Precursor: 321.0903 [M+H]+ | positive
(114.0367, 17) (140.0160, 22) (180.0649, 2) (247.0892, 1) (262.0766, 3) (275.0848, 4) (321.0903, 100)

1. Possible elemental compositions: C15H16N2O4S (-0.2 ppm), C18H13ClN4 (+0.5 ppm), C15H14ClFN4O (-3.1 ppm); 39 CHNOPSFCl formulas within 5 ppm
2. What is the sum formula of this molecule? C15H16N2O4S
3. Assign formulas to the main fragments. 275.0848 C14H15N2O2S+; 140.0160 C6H6NOS+; 114.0367 C5H8NS+
4. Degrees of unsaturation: 9
5. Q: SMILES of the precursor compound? Cc1nc(C)c(C(=O)Nc2ccc(OCC(=O)O)cc2C)s1
6. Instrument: Orbitrap ID-X
7. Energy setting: NCE 20
